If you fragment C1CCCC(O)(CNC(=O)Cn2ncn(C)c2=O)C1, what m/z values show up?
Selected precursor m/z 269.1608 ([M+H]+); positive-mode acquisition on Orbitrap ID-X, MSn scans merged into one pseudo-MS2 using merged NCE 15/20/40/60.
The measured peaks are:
55.029 23
55.054 9
67.054 26
93.070 5
95.085 51
100.050 4
112.050 100
140.045 14
157.072 71
251.150 54
